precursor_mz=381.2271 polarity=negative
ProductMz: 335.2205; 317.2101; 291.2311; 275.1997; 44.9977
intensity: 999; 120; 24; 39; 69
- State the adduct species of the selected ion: [M+HCOO]-
- Mass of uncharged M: 336.2301
- Best-fit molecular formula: C20H32O4
- Which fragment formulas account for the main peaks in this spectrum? 335.2205 C20H31O4-, 317.2101 C20H29O3-, 275.1997 C18H27O2-, 44.9977 CHO2-
- Calculate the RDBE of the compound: 5
- Which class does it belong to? Diterpenoids
- Identify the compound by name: Dihydroagathic acid
- Structure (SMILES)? C=C1CCC2C(C)(C(=O)O)CCCC2(C)C1CCC(C)CC(=O)O
- Known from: Pinus sylvestris, Pinus merkusii and others
- MS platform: Orbitrap ID-X
- Collision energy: 60% (normalized)
